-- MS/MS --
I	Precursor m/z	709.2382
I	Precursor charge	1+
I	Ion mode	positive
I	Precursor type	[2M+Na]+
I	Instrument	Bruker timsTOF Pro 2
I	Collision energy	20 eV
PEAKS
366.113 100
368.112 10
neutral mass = 343.1242
formula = C19H21NO3S
